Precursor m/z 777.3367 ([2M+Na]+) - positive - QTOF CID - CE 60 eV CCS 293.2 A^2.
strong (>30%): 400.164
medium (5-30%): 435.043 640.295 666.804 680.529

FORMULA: C22H23N3O3
FRAGMENTS: 400.164 C22H23N3NaO3+
